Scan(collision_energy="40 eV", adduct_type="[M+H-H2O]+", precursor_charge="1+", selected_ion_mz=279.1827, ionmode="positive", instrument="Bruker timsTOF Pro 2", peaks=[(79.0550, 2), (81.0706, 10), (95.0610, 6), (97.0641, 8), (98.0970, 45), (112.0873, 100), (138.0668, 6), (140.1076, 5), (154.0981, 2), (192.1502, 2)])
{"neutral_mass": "296.1848", "formula": "C14H24N4O3", "rdbe": "5", "groups": "amide, tertiary amine, urea, piperidine, morpholine", "smiles": "O=C(CN1CCCC(N2CCNC2=O)C1)N1CCOCC1"}
